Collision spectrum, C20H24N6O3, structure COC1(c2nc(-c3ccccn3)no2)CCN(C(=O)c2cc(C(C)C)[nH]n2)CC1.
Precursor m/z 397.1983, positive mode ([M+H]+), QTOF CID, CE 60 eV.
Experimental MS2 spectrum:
strong (>30%): 137.071 [C7H9N2O+]
medium (5-30%): 97.065 [C6H9O+] 122.048
weak (<5%): 78.034 [C5H4N+] 82.066 [C5H8N+] 94.053 [C5H6N2+] 172.087 [C10H10N3+]
